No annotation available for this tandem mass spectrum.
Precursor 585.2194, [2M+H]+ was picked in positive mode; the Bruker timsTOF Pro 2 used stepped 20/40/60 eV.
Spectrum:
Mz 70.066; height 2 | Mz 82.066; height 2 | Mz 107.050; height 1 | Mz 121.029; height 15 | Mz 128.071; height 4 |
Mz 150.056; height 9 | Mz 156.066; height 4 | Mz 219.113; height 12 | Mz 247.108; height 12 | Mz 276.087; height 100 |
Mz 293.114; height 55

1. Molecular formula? C14H16N2O5
2. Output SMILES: NC(=O)c1ccc(OCC(=O)N2CCCC2C(=O)O)cc1
